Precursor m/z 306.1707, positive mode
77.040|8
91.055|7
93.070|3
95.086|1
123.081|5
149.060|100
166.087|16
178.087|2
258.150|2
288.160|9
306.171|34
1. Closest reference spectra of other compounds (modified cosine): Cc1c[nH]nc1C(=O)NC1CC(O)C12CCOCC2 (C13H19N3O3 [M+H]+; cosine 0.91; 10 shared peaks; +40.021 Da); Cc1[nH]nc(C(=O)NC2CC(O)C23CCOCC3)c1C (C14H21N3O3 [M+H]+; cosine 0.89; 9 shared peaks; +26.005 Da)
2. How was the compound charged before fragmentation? [M+H]+
3. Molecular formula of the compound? C17H23NO4
4. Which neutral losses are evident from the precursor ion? H2O (water) to 288.160
5. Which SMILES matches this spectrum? c1(C(=O)NC2CC(O)C23CCOCC3)occ2c1CCCC2
6. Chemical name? N-[(1R,3R)-3-hydroxy-7-oxaspiro[3.5]nonan-1-yl]-4,5,6,7-tetrahydro-2-benzofuran-1-carboxamide
7. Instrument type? Bruker timsTOF Pro 2
8. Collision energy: 20/40/60 eV combined
9. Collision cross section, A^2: 173.0
